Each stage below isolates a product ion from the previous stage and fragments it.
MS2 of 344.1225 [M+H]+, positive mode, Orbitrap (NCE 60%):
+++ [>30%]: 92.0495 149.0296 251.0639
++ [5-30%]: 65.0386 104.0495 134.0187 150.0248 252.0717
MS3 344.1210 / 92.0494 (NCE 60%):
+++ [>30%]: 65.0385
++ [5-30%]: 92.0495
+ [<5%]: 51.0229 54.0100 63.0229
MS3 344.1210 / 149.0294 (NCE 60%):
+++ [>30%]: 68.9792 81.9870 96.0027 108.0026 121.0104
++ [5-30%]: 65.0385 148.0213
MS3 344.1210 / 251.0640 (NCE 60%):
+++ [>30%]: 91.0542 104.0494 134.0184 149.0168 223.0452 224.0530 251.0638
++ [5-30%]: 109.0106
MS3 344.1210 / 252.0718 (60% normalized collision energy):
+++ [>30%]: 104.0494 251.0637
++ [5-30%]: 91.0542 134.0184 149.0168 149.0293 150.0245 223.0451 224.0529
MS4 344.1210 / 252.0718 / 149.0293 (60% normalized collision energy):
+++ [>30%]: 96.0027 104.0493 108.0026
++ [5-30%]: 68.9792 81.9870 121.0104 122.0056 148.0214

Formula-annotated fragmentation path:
C21H18N3S+, minus C15H12N2S gives C6H6N+
C21H18N3S+, minus C6H7N gives C15H11N2S+
C21H18N3S+, minus C6H6N gives C15H12N2S+
formula: C21H17N3S
smiles: c1cncc(Cn2c(-c3ccccc3)csc2=Nc2ccccc2)c1
